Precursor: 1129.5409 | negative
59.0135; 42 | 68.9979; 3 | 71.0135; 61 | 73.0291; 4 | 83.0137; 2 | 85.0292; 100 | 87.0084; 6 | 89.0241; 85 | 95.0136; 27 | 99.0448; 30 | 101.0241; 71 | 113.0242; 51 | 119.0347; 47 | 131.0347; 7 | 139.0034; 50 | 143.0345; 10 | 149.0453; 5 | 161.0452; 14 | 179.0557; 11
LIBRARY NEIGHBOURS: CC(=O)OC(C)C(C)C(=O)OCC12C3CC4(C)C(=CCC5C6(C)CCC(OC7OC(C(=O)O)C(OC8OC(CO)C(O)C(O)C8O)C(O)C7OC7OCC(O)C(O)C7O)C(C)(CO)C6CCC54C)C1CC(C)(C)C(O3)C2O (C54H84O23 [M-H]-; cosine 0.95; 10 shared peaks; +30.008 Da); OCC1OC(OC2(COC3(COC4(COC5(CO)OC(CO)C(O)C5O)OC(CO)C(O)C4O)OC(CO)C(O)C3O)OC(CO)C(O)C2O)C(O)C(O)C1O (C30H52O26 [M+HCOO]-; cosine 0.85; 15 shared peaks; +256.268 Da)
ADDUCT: [M-H]-
NEUTRAL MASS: 1130.5509
FORMULA: C55H86O24
FRAGMENTS: 113.0242 C5H5O3-; 101.0241 C4H5O3-; 89.0241 C3H5O3-; 85.0292 C4H5O2-; 71.0135 C3H3O2-
DIAGNOSTIC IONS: 113.0242 = hexuronic-acid or hexose ring fragment; 59.0135 = acetate or sugar cross-ring ion
SMILES: CC=C(C)C(=O)OC1C(O)C2(COC(C)=O)C(O)CC3(C)C(=CCC4C5(C)CCC(OC6OC(C(=O)O)C(OC7OC(CO)C(O)C(O)C7O)C(O)C6OC6OC(CO)C(O)C(O)C6O)C(C)(CO)C5CCC43C)C2CC1(C)C
MAIN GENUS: Aesculus
INSTRUMENT: Orbitrap ID-X
COLLISION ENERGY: NCE 30%
